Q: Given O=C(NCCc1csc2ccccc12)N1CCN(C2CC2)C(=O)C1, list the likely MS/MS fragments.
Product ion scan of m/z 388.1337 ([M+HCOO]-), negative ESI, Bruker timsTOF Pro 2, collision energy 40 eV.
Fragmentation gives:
- s (above 30% of base peak): 202.0343 [C11H8NOS-]; 147.0266 [C9H7S-]; 139.0880 [C7H11N2O-]
- m (5-30%): 259.0572; 258.0478 [C13H10N2O2S-]; 147.0369; 99.0189 [C3H3N2O2-]
- w (below 5%): 344.1632; 342.1260
CCS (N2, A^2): 195.1
